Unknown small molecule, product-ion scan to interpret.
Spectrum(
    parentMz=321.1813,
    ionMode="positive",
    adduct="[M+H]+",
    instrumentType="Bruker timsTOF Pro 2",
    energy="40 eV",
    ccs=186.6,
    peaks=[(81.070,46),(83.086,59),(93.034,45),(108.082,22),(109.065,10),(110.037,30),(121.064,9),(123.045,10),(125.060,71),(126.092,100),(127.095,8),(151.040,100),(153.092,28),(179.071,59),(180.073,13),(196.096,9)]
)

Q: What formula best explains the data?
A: C17H24N2O4
Q: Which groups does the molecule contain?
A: amide; methoxy; benzene ring
Q: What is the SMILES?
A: CCOc1ccc(C(=O)NC2CCC(C(N)=O)CC2)cc1OC
